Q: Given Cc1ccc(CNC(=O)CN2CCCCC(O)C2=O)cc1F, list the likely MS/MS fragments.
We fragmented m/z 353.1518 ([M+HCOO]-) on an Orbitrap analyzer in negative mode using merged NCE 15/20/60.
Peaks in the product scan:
44.9977 <100>
307.1465 <54>
109.0454 <8>
279.1515 <4>
